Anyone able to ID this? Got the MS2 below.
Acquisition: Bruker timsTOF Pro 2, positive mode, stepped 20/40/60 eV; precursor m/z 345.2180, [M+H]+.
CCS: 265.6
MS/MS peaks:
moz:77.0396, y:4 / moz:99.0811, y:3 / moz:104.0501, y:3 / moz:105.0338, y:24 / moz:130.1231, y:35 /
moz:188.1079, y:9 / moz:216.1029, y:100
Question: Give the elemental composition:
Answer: C20H28N2O3
Question: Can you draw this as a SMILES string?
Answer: CN(CC1CCCCO1)C(=O)C1CCCCN1C(=O)c1ccccc1
